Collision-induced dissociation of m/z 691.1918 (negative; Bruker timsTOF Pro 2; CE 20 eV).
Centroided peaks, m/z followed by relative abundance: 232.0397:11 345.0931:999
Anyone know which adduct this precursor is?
[2M-H]-
Neutral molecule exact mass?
346.0987
Formula:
C17H18N2O4S
